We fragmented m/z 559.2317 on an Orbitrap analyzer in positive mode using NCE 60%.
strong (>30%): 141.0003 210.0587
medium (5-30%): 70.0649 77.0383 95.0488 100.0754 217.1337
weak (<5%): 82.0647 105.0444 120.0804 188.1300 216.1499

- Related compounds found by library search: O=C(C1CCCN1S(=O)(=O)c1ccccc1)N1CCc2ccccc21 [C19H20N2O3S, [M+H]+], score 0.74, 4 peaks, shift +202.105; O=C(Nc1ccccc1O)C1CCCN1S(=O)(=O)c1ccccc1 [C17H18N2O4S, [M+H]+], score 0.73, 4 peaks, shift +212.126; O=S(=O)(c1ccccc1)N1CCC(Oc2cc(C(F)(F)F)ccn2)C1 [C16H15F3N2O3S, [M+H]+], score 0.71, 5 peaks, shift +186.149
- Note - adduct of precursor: [M+H]+
- So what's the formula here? C26H34N6O6S
- Which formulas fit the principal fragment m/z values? 217.1337 C13H17N2O+, 216.1499 C13H18N3+, 210.0587 C10H12NO2S+, 141.0003 C6H5O2S+, 120.0804 C8H10N+, 100.0754 C5H10NO+, 77.0383 C6H5+, 70.0649 C4H8N+
- Translate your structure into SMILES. NC(N)=NCCCCC(=O)Nc1ccc(CC(NC(=O)C2CCCN2S(=O)(=O)c2ccccc2)C(=O)O)cc1
